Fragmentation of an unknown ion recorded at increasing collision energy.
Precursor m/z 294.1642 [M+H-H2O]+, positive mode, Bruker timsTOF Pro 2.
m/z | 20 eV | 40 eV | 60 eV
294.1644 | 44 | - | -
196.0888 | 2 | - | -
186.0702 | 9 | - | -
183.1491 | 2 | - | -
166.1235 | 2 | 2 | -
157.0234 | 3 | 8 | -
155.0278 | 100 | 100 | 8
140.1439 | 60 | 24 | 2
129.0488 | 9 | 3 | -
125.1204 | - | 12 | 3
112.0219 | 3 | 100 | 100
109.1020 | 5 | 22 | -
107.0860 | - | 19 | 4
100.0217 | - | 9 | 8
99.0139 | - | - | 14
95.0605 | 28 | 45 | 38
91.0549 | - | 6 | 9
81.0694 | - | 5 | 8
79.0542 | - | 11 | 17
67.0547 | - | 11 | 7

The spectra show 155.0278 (C6H7N2OS+) as the strongest signal at low energy, with 112.0219 (C5H6NS+) taking its place at high energy.
Q: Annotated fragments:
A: 155.0278 C6H7N2OS+; 140.1439 C9H18N+; 125.1204 C8H15N+; 112.0219 C5H6NS+; 109.1020 C8H13+; 107.0860 C8H11+; 99.0139 C4H5NS+; 95.0605 C5H7N2+
Q: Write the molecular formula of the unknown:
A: C15H25N3O2S
Q: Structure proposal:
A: CN(CC1(O)CCCCCC1)C(=O)NCCc1nccs1
